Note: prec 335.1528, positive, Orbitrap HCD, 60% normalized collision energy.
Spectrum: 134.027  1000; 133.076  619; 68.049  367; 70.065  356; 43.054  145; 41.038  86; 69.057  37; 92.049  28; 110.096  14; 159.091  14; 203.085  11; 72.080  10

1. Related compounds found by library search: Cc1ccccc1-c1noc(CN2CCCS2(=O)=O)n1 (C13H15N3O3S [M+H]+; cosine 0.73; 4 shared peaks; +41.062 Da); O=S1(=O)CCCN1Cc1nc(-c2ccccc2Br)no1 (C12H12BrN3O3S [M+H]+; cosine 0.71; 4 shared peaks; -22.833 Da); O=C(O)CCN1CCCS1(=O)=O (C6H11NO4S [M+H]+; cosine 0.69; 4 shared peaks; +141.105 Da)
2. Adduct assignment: [M+H]+
3. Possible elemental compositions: C9H25ClFN6O2P (+1.8 ppm), C16H22N4O2S (-2.5 ppm), C10H21F3N4O5 (-2.6 ppm), C14H21F3N4S (+4.9 ppm); 29 CHNOPSFCl formulas within 5 ppm
4. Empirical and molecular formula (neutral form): C16H22N4O2S
5. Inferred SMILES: Cc1nc2ccccc2n1C1CCN(S(=O)(=O)N2CCCC2)C1
